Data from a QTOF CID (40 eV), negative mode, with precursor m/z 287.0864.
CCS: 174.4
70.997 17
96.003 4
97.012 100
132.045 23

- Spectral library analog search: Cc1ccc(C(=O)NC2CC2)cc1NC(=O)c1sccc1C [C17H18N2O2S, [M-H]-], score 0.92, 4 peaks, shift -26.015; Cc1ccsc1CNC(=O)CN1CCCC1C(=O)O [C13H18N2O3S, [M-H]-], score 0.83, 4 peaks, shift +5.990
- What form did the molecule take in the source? [M-H]-
- Monoisotopic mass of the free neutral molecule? 288.0932
- Formula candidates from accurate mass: C15H16N2O2S (+1.5 ppm), C10H16F4N2OS (+6.0 ppm), C8H19ClFN4O2P (+6.4 ppm); 45 CHNOPSFCl formulas within 10 ppm
- Formula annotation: C15H16N2O2S
- Top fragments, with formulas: 132.045 C8H6NO-, 97.012 C5H5S-, 96.003 C5H4S-
- Ring/double-bond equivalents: 9
- What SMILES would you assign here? c1cc(NC(=O)c2sccc2C)ccc1CC(=O)NC
- Structure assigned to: 3-methyl-N-{4-[(methylcarbamoyl)methyl]phenyl}thiophene-2-carboxamide
